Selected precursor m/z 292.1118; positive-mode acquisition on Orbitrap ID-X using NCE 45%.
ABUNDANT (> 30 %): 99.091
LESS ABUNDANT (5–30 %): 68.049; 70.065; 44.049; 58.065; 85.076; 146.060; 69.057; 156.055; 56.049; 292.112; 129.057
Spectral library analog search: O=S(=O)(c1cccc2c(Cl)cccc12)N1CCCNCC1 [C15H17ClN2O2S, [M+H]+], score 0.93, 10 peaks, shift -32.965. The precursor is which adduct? [M+H]+. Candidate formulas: C12H11F2N7 (+0.4 ppm), C14H17N3O2S (+1.3 ppm), C9H20F3N3S2 (-1.9 ppm), C9H12F3N7O (-3.5 ppm), C13H22ClNO2S (-5.0 ppm); 19 CHNOPSFCl formulas within 5 ppm. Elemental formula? C14H17N3O2S. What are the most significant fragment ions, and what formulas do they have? 99.091 C5H11N2+; 85.076 C4H9N2+; 70.065 C4H8N+; 69.057 C4H7N+; 68.049 C4H6N+; 58.065 C3H8N+; 56.049 C3H6N+; 44.049 C2H6N+. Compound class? Isoquinolines and derivatives. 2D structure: c1ccc2cnccc2c1S(=O)(=O)N1CCCNCC1. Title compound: Fasudil.
